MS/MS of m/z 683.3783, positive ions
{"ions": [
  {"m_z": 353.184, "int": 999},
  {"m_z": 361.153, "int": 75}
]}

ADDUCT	[2M+Na]+
NEUTRAL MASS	330.1943
FORMULA	C19H26N2O3
FRAGMENTS	353.184 C19H26N2NaO3+
INSTRUMENT	Bruker timsTOF Pro 2
COLLISION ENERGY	20 eV
CCS	261.3
